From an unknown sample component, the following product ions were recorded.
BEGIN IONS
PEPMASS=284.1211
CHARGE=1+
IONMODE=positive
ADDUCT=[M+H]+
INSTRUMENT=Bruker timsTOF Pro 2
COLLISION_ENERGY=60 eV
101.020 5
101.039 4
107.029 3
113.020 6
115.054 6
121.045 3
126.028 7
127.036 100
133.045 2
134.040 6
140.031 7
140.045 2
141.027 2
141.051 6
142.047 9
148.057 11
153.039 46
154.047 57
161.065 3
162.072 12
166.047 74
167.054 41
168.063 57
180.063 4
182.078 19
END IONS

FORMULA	C13H15F2N3O2
SMILES	CNC(=O)NC(=O)CN1CCCc2cc(F)c(F)cc21
